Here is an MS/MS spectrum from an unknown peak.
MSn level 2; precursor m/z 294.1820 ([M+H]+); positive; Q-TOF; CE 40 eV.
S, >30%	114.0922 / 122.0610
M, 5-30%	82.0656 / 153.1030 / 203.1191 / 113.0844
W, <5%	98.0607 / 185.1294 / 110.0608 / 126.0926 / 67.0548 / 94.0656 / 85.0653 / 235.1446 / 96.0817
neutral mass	293.1739
precursor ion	C15H24N3O3+
fragments	203.1191 C12H15N2O+; 185.1294 C9H17N2O2+; 153.1030 C8H13N2O+; 122.0610 C7H8NO+; 114.0922 C6H12NO+; 113.0844 C6H11NO+; 98.0607 C5H8NO+; 82.0656 C5H8N+
formula	C15H23N3O3
rdbe	6
groups	amide; methoxy; tertiary amine; pyrrolidine
smiles	CNC(=O)C1(COC)CCCN1Cc1ncc(C2CC2)o1
name	1-[(5-cyclopropyl-1,3-oxazol-2-yl)methyl]-2-(methoxymethyl)-N-methylpyrrolidine-2-carboxamide
